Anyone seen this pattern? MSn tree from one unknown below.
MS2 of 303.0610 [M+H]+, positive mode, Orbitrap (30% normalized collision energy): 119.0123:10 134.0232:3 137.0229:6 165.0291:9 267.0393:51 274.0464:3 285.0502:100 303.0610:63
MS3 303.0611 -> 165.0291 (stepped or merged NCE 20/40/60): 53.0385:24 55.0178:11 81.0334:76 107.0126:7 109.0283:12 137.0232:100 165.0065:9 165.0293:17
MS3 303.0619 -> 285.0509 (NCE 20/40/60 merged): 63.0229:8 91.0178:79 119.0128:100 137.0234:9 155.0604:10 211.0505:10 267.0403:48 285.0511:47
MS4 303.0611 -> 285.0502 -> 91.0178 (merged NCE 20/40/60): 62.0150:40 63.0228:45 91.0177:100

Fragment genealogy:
C14H11N2O6+ -(C7H6O3)-> C7H5N2O3+
C14H11N2O6+ -(H2O)-> C14H9N2O5+ -(C8H6N2O4)-> C6H3O+
Write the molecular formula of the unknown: C14H10N2O6
Chemical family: Azobenzenes
Annotated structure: O=C(O)c1cc(N=Nc2ccc(O)c(C(=O)O)c2)ccc1O
Assigned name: Olsalazine
